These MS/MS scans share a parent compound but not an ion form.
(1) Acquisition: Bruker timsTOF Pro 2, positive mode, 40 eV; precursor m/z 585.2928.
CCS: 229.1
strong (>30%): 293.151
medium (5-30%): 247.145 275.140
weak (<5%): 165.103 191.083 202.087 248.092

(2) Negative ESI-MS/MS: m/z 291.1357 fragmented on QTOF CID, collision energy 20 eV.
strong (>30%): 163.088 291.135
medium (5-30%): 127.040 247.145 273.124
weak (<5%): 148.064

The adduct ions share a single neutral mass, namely 292.1428 from 585.2928 as [2M+H]+, 292.1430 from 291.1357 as [M-H]-.
FORMULA	C15H20N2O4
FRAGMENTS	from the [M-H]- precursor, 273.124 C15H17N2O3-, 247.145 C14H19N2O2-, 163.088 C9H11N2O-, 127.040 C6H7O3-
SMILES	CN(C)C(=O)c1ccc(NC(=O)CC(C)(C)C(=O)O)cc1
NAME	3-{[4-(dimethylcarbamoyl)phenyl]carbamoyl}-2,2-dimethylpropanoic acid
